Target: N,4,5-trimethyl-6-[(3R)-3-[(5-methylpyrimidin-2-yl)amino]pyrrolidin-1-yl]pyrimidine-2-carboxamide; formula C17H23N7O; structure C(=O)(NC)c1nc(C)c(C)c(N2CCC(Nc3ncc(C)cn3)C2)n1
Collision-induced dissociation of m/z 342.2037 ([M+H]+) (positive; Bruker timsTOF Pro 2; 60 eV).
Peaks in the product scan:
MAJOR: 134.072. MODERATE: 175.099	174.104	162.104	157.077	148.088	147.080	146.074	145.077	133.075	122.072	117.058	110.072	105.045	93.046. MINOR: 163.102.
CCS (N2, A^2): 188.1
